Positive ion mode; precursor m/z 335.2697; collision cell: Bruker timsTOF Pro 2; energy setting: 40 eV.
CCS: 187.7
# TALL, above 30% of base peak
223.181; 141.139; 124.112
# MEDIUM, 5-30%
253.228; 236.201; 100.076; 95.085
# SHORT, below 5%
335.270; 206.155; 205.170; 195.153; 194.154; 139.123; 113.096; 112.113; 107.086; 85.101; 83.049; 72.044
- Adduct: [M+H]+
- Formula: C20H34N2O2
- Groups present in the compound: amide; pyrrolidine
- Structure, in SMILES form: CC(C)(C)CCC(=O)N1CC2CCC(NC(=O)C3CCC3)CC2C1
- Identify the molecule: N-[2-(4,4-dimethylpentanoyl)-octahydro-1H-isoindol-5-yl]cyclobutanecarboxamide
